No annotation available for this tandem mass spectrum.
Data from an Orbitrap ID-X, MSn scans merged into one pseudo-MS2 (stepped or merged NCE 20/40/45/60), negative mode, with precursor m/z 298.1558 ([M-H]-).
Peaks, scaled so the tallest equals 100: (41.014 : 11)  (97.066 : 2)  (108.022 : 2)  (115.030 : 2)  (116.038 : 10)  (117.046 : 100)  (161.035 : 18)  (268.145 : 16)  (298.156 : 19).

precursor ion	C17H20N3O2-
fragments	268.145 C16H18N3O-; 117.046 C7H5N2-; 116.038 C7H4N2-
formula	C17H21N3O2
rdbe	9
smiles	c1cc(C(=O)N2CCOCC3(CCCC3)C2)c2nc[nH]c2c1
